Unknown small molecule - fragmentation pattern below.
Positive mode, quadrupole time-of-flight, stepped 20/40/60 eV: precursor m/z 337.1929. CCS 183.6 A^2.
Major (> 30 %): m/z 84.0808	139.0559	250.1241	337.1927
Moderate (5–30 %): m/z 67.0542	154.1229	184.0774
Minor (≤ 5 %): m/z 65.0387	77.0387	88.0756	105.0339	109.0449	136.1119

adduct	[M+H]+
precursor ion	C18H26FN2O3+
formula	C18H25FN2O3
rdbe	7
groups	amide, alcohol, methoxy, tertiary amine, benzene ring, pyrrolidine, aryl fluoride
smiles	COc1ccc(CC(=O)NC2CCCC2N2CCC(O)C2)cc1F
